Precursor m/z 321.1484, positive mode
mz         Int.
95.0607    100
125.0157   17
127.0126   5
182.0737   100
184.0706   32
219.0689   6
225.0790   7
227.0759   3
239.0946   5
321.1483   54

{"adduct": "[M+H]+", "neutral_mass": "320.1404", "formula": "C16H21ClN4O", "smiles": "CCN(CC(=O)NCc1cnn(C)c1)Cc1ccccc1Cl", "name": "2-{[(2-chlorophenyl)methyl](ethyl)amino}-N-[(1-methyl-1H-pyrazol-4-yl)methyl]acetamide", "instrument": "Bruker timsTOF Pro 2", "collision_energy": "20 eV", "ccs": "174.7"}
